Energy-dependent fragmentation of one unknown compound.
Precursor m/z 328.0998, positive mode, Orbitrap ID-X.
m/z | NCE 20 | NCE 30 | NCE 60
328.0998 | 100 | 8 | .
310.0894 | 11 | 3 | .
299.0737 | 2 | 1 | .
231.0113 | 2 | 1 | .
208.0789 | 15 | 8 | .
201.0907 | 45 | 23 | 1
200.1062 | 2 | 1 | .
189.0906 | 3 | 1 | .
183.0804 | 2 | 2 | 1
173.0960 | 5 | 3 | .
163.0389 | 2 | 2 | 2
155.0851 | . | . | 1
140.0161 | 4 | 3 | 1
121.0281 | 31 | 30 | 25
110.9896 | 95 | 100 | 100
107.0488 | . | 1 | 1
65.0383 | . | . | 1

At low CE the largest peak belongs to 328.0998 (C18H18NO3S+); by high CE, 110.9896 (C5H3OS+) is largest.
1. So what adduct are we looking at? [M+H]+
2. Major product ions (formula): 310.0894 C18H16NO2S+; 208.0789 C11H14NOS+; 201.0907 C13H13O2+; 121.0281 C7H5O2+; 110.9896 C5H3OS+
3. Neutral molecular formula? C18H17NO3S
4. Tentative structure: O=C1CC2(CCN(C(=O)c3cccs3)CC2)Oc2ccccc21
